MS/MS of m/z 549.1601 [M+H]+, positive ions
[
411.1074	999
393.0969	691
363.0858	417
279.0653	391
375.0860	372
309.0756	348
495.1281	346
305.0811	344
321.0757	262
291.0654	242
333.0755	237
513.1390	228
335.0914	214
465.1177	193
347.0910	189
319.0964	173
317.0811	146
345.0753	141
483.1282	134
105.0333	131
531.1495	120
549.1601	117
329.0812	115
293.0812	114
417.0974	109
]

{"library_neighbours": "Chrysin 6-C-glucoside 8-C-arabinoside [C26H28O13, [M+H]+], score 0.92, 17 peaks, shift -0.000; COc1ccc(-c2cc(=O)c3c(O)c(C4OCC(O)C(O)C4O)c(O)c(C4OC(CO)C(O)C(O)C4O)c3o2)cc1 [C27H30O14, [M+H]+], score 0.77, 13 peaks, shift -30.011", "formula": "C26H28O13", "class": "Flavonoids", "smiles": "O=c1cc(-c2ccccc2)oc2c(C3OC(CO)C(O)C(O)C3O)c(O)c(C3OCC(O)C(O)C3O)c(O)c12", "name": "Chrysin 6-C-arabinoside 8-C-glucoside", "main_genus": "Scutellaria", "instrument": "Orbitrap ID-X", "collision_energy": "merged NCE 20/30/60"}
